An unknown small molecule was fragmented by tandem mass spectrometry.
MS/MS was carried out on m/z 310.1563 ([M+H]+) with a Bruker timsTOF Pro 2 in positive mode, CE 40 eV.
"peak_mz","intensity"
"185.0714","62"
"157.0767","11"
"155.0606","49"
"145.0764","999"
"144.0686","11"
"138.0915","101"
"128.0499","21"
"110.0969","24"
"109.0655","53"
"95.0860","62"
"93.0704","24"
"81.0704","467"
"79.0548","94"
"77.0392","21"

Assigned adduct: [M+H]+. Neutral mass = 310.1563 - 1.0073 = 309.1490 Da.
Of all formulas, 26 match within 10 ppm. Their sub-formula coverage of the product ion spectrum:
C18H19N3O2 +4.2 ppm, 100%
C8H17F2N9O2 +5.5 ppm, 100%
C11H16FN9O +9.2 ppm, 100%
Parsimony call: C18H19N3O2 (+4.2 ppm, RDBE 11) beats C8H17F2N9O2, which covers the fragments equally but needs more heteroatom kinds.
Consistent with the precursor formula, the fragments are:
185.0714 C11H9N2O+, loss of C7H11NO
145.0764 C9H9N2+, loss of C9H11NO2
138.0915 C8H12NO+, loss of C10H8N2O
81.0704 C6H9+, loss of C12H11N3O2
79.0548 C6H7+, loss of C12H13N3O2
Spectrum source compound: O=C(CNC(=O)C1CC=CCC1)Nc1cccc2cccnc12, C18H19N3O2.
